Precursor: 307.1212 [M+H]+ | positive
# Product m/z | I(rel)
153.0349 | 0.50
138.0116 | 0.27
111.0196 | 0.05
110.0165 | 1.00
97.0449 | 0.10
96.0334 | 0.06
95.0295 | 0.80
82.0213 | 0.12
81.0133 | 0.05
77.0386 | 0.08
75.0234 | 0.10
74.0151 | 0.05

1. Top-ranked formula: C14H15FN4O3
2. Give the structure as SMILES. COc1ccc(F)cc1C(=O)NC1CCOC1c1ncn[nH]1
3. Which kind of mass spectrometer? Bruker timsTOF Pro 2
4. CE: 60 eV
5. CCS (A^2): 166.3
